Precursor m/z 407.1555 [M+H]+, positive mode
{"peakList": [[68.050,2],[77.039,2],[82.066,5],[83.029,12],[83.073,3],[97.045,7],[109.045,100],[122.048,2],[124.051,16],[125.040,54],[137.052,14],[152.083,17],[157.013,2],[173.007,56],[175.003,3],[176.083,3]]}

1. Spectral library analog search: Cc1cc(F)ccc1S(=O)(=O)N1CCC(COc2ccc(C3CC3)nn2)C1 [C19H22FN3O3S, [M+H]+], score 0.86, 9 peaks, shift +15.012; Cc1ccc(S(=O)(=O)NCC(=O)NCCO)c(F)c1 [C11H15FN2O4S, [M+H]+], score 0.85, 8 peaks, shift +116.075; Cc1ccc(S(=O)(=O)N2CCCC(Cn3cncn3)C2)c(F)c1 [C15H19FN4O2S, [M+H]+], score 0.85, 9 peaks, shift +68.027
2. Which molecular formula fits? C19H23FN4O3S
3. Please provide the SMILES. Cc1ccc(S(=O)(=O)N2CCCC(n3ncc(N4CCC4)cc3=O)C2)c(F)c1
4. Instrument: Bruker timsTOF Pro 2
5. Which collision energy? 60 eV
6. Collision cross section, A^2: 193.5
